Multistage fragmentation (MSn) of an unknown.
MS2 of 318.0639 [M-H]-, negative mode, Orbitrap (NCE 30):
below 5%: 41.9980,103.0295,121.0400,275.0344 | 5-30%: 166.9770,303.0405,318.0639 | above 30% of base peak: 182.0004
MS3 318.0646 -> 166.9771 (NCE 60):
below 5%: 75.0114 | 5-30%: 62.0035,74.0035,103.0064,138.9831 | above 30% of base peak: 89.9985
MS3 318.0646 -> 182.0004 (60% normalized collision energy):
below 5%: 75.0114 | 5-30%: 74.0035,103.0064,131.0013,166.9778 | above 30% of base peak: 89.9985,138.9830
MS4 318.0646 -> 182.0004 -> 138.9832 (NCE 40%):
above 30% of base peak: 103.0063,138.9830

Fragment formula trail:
C15H13ClN3O3- -(C7H8N2O)-> C8H5ClNO2- -(C2H3O)-> C6H2ClNO-
FORMULA: C15H14ClN3O3
SMILES: COc1cc(Cl)c(C=NNC(=O)c2ccncc2)cc1OC
